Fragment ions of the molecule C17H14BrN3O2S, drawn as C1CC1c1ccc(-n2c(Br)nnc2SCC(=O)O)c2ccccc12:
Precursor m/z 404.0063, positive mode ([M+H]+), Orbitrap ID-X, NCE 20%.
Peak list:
#1 279.0829(8)
#2 358.0031(2)
#3 385.9962(31)
#4 404.0067(100)
